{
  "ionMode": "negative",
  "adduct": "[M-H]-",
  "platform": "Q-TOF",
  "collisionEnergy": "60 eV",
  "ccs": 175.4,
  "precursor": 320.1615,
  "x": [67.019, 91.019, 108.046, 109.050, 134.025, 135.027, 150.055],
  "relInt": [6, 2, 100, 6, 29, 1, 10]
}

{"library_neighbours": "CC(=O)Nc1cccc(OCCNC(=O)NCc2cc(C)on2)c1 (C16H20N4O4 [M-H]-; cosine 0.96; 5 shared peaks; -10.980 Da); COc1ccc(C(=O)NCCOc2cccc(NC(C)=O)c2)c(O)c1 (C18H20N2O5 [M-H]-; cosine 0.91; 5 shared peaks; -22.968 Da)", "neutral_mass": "321.1689", "candidate_formulas": "C16H23N3O4 (-0.2 ppm), C17H24FN3S (+4.0 ppm), C7H22F3N9S (+5.2 ppm), C14H28FN3S2 (-6.5 ppm), C14H20FN7O (-8.0 ppm); 25 CHNOPSFCl formulas within 10 ppm", "formula": "C16H23N3O4", "fragments": "150.055 C8H8NO2-; 134.025 C7H4NO2-; 108.046 C6H6NO-", "smiles": "CC(=O)Nc1cccc(OCCNC(=O)NC2CCOCC2)c1"}
